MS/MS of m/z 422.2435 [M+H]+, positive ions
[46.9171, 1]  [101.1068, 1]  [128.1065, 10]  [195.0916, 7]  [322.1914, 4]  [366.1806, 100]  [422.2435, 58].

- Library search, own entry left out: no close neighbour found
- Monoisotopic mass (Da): 421.2365
- From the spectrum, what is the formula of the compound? C25H31N3O3
- Give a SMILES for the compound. CC(C)(C)OC(=O)N1CCC(C(CO)n2c(-c3ccccc3)nc3ccccc32)CC1
- Which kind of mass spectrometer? Orbitrap ID-X
- Collision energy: NCE 20%
